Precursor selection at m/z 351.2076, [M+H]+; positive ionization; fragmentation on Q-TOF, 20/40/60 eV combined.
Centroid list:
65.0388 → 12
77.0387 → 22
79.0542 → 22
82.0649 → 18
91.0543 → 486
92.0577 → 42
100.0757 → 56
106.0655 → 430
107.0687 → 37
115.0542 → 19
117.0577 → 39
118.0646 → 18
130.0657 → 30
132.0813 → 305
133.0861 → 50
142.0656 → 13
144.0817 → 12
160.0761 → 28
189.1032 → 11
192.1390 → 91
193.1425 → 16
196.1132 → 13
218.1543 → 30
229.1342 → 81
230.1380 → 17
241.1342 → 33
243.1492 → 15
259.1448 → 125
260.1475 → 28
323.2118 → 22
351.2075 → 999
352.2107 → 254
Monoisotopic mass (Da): 350.1994. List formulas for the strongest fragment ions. 259.1448 C15H19N2O2+; 229.1342 C14H17N2O+; 192.1390 C12H18NO+; 132.0813 C9H10N+; 117.0577 C8H7N+; 106.0655 C7H8N+; 100.0757 C5H10NO+; 91.0543 C7H7+. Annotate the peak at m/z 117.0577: C8H7N+. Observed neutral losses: C7H8 (toluene) to 259.1448. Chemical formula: C22H26N2O2. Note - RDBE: 11. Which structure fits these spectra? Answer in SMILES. O=C1Nc2ccccc2CCC1N1CCC(COCc2ccccc2)C1. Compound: 3-{3-[(benzyloxy)methyl]pyrrolidin-1-yl}-2,3,4,5-tetrahydro-1H-1-benzazepin-2-one.
